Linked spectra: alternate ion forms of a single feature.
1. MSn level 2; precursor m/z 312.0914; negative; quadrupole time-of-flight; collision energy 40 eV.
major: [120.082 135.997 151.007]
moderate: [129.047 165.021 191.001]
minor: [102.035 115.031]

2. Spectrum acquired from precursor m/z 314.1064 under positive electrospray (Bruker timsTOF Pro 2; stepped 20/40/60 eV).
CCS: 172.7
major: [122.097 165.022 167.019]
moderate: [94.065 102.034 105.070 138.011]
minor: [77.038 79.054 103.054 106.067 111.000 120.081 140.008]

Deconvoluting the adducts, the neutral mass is 313.0987 from 312.0914 as [M-H]-; 313.0991 from 314.1064 as [M+H]+.
Formula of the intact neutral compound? C17H16ClN3O. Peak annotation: from the [M+H]+ precursor, 165.022 C8H6ClN2+, 138.011 C7H5ClN+, 122.097 C8H12N+, 105.070 C8H9+, 102.034 C7H4N+. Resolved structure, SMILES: c1(NCC(=O)Nc2ccccc2CC)cccc(Cl)c1C#N.
